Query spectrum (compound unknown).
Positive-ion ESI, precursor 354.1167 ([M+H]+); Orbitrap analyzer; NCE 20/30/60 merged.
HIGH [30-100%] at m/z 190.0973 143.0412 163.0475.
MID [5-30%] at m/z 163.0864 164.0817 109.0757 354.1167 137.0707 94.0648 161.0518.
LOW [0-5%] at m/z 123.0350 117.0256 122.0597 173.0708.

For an [M+H]+ ion, the uncharged species has mass 354.1167 - 1.0073 = 353.1094 Da.
Tolerance 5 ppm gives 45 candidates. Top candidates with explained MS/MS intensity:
C15H14F3N5O2 -1.5 ppm, 100%
C12H15N7O6 +3.0 ppm, 95%
C16H18F2N3O2P -3.0 ppm, 100%
Fragment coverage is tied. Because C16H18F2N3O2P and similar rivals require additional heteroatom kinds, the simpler C15H14F3N5O2 is chosen (-1.5 ppm; RDBE 10).
Major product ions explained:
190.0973 C10H12N3O+, loss of C5H3F3N2O
164.0817 C8H10N3O+, loss of C7H5F3N2O
163.0475 C6H6F3N2+, loss of C9H9N3O2
143.0412 C6H5F2N2+, loss of C9H10FN3O2
94.0648 C6H8N+, loss of C9H7F3N4O2
The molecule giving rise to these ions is c1(=O)c(-c2noc(C(C)n3ccc(C(F)(F)F)n3)n2)ccc(C)n1C (C15H14F3N5O2).
